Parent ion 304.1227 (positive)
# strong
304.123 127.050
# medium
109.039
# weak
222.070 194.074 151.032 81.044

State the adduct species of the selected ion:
[M+H]+
Elemental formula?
C14H17N5OS
For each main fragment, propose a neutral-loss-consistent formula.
109.039 C5H5N2O+
Best-matching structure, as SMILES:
c1(N2CC3CN(C(=O)c4cn(C)cn4)CC3C2)nccs1
Name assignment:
2-[5-(1-methyl-1H-imidazole-4-carbonyl)-octahydropyrrolo[3,4-c]pyrrol-2-yl]-1,3-thiazole
MS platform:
Orbitrap ID-X
CE:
merged NCE 20/45/60
